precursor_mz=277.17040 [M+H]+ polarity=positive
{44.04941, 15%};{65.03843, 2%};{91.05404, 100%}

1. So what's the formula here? C19H20N2
2. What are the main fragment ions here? 91.05404 C7H7+, 44.04941 C2H6N+
3. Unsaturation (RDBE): 11
4. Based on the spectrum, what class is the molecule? N-alkylindoles
5. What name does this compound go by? Mebhydrolin
6. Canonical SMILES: CN1CCc2c(c3ccccc3n2Cc2ccccc2)C1
7. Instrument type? Orbitrap ID-X
8. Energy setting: NCE 60%
